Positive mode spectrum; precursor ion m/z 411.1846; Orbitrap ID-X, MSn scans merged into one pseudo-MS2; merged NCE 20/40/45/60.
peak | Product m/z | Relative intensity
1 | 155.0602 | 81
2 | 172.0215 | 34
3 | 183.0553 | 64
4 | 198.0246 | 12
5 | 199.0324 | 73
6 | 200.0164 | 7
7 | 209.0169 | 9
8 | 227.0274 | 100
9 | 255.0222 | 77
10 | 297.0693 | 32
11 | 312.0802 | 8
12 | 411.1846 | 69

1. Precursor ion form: [M+H]+
2. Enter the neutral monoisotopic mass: 410.1776
3. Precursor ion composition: C22H27N4O2S+
4. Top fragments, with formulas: 255.0222 C13H7N2O2S+, 227.0274 C12H7N2OS+, 155.0602 C10H7N2+
5. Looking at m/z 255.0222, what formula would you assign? C13H7N2O2S+
6. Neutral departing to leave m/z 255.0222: C9H20N2
7. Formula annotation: C22H26N4O2S
8. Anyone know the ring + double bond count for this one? 12
9. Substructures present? amide, lactam, tertiary amine, benzene ring, pyridine
10. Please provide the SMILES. CC(C)N1C(=O)c2cccnc2Sc2cc(C(=O)N3CCCN(C)CC3)ccc21
